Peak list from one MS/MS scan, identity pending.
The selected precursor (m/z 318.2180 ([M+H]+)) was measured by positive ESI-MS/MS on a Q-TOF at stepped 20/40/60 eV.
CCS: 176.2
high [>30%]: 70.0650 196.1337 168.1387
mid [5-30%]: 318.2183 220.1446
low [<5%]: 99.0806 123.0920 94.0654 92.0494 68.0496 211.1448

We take [M+H]+, so the intact neutral weighs 318.2180 - 1.0073 = 317.2107 Da.
Filtering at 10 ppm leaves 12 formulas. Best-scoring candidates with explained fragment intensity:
C18H27N3O2 +1.2 ppm, 100%
C15H28FN3O3 -2.4 ppm, 96%
C15H31N3O2S -9.4 ppm, 96%
Fragment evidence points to C18H27N3O2; deviation +1.2 ppm, 7 rings plus double bonds.
Which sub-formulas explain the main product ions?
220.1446 C12H18N3O+, loss of C6H10O
196.1337 C11H18NO2+, loss of C7H10N2
168.1387 C10H18NO+, loss of C8H10N2O
123.0920 C7H11N2+, loss of C11H17NO2
99.0806 C6H11O+, loss of C12H17N3O
94.0654 C6H8N+, loss of C12H20N2O2
70.0650 C4H8N+, loss of C14H20N2O2; pyrrolinium (proline/pyrrolidine immonium)
Annotated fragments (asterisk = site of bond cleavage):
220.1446 *N1CCCC1C(=O)N(C)Cc1cccnc1
196.1337 *C(=O)C1CCCN1C(=O)CC(C)(C)C
168.1387 *C1CCCN1C(=O)CC(C)(C)C
123.0920 *N(C)Cc1cccnc1
Spectrum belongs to 1-(3,3-dimethylbutanoyl)-N-methyl-N-[(pyridin-3-yl)methyl]pyrrolidine-2-carboxamide (C18H27N3O2); structure given as CN(Cc1cccnc1)C(=O)C1CCCN1C(=O)CC(C)(C)C.
